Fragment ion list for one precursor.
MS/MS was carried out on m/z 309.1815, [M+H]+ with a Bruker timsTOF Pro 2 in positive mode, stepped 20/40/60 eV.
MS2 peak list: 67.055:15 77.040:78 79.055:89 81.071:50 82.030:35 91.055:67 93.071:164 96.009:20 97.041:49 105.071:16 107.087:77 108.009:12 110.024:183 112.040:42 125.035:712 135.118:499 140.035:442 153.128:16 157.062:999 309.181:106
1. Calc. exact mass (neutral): 308.1736
2. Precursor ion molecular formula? C16H25N2O4+
3. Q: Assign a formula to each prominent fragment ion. 157.062 C6H9N2O3+, 135.118 C10H15+, 125.035 C5H5N2O2+
4. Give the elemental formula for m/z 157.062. C6H9N2O3+
5. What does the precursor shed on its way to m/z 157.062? C10H16O
6. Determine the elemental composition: C16H24N2O4
7. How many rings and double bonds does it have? 6
8. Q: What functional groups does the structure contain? ester; amide; methoxy
9. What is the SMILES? COC(=O)c1ncoc1CNC(=O)CCCC1CCCCC1
10. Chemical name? methyl 5-[(4-cyclohexylbutanamido)methyl]-1,3-oxazole-4-carboxylate
